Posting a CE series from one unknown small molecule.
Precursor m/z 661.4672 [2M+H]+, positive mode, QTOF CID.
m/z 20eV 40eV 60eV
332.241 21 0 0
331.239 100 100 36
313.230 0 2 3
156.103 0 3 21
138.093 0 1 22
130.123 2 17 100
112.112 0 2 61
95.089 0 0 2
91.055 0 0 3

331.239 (C20H31N2O2+) dominates at low energy and 130.123 (C7H16NO+) at high energy.
fragments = 331.239 C20H31N2O2+; 156.103 C8H14NO2+; 138.093 C8H12NO+; 130.123 C7H16NO+; 112.112 C7H14N+
formula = C20H30N2O2
smiles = CC1(C)CN(C(=O)NC2CCCC(c3ccccc3)C2)CCC1O
